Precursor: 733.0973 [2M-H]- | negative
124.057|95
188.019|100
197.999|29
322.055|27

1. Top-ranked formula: C16H14FNO6S
2. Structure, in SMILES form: CN(c1ccc(F)cc1)S(=O)(=O)c1cc2c(c(C(=O)O)c1)OCCO2
3. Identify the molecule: 7-[(4-fluorophenyl)(methyl)sulfamoyl]-2,3-dihydro-1,4-benzodioxine-5-carboxylic acid
4. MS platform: Bruker timsTOF Pro 2
5. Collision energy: 60 eV
6. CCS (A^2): 243.3
